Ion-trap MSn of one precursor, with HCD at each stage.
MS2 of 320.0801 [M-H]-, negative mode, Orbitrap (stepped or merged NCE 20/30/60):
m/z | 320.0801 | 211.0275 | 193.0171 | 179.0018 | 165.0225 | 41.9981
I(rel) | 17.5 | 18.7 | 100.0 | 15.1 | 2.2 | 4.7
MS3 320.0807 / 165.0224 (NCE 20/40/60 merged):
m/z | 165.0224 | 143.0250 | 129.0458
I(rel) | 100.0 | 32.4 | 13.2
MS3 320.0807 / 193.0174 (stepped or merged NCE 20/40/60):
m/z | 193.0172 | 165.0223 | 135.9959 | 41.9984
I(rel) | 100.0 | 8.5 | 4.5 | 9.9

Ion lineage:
C15H15ClN3O3-, minus C7H9NO3 gives C8H6ClN2-
C15H15ClN3O3-, minus C6H9NO2 gives C9H6ClN2O-
formula: C15H16ClN3O3
smiles: O=c1c2ccc(Cl)cc2ncn1CC(=O)NCC1CCCO1
